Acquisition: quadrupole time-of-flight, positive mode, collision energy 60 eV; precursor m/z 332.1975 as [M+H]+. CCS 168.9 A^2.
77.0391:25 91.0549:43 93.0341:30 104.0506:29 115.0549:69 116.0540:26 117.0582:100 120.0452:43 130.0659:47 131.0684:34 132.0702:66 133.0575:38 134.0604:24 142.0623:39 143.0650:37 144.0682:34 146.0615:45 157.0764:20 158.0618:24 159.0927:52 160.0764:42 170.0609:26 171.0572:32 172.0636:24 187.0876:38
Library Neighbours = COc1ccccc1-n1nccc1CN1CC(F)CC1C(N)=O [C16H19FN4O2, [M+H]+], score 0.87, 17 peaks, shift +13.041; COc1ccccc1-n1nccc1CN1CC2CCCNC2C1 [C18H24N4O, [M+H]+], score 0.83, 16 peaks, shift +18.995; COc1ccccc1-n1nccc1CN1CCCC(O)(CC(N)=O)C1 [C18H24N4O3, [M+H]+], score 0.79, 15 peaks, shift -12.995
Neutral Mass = 331.1896
Formula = C18H25N3O3
Fragments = 187.0876 C11H11N2O+, 159.0927 C10H11N2+, 144.0682 C9H8N2+, 132.0702 C8H8N2+, 91.0549 C7H7+
Diagnostic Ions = 77.0391 = phenyl
Smiles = COc1ccccc1-n1nccc1CN1CC(OC)CC1COC
